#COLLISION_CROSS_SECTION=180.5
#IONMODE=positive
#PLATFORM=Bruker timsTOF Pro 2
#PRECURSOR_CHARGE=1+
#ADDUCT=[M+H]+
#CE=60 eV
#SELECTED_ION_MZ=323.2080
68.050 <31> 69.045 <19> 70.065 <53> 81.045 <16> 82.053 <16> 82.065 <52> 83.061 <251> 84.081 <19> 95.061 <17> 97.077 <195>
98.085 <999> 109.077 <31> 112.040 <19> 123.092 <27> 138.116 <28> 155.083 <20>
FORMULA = C16H26N4O3
SMILES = CC1CC(N2CCN(Cc3noc(C(C)(C)C)n3)CC2)C(=O)O1
